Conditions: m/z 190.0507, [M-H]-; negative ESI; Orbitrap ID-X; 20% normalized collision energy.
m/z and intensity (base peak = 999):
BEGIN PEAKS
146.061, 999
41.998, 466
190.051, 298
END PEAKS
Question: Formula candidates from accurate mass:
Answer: C8H11F2NS (-0.3 ppm), C10H9NO3 (-1.4 ppm), C5H10ClN5O (+3.1 ppm)
Question: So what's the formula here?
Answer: C10H9NO3
Question: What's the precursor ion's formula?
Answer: C10H8NO3-
Question: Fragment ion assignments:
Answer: 146.061 C9H8NO-; 41.998 CNO-
Question: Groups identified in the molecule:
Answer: carboxylic acid; lactam; benzene ring
Question: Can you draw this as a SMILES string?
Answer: O=C(O)CC1NC(=O)c2ccccc21
